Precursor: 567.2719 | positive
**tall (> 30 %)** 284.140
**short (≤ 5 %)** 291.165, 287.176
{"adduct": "[2M+H]+", "formula": "C16H17N3O2", "instrument": "Bruker timsTOF Pro 2", "collision_energy": "20 eV", "ccs": "222.3"}
